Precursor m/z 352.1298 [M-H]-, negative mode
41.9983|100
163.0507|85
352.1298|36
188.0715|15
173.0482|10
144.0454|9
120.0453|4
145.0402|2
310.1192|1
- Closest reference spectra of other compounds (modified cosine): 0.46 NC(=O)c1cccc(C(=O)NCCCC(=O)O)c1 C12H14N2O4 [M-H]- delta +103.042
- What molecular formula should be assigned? C19H19N3O4
- Formula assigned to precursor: C19H18N3O4-
- Give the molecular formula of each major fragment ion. 188.0715 C11H10NO2-, 163.0507 C8H7N2O2-, 41.9983 CNO-
- Which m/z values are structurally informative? 41.9983 = cyanate
- Assigned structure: COc1cccc(N2CC(NC(=O)c3cccc(C(N)=O)c3)CC2=O)c1
- MS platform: Orbitrap ID-X, MSn scans merged into one pseudo-MS2
- Collision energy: merged NCE 20/30/40/60
